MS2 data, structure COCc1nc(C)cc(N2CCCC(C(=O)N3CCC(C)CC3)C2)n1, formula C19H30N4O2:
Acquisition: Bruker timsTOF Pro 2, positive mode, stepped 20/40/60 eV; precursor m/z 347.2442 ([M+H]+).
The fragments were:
(347.2449, 100%) C19H31N4O2+,(175.0873, 22%) C10H11N2O+,(248.1398, 22%) C13H18N3O2+,(220.1447, 8%) C12H18N3O+,(155.0823, 6%),(189.1266, 5%),(190.1339, 4%) C11H16N3+,(82.0654, 4%) C5H8N+,(100.1128, 4%) C6H14N+,(216.1135, 4%) C12H14N3O+,(126.0921, 3%) C7H12NO+,(107.0611, 3%) C6H7N2+,(123.0560, 3%) C6H7N2O+,(218.1293, 2%) C12H16N3O+,(188.1187, 2%) C11H14N3+
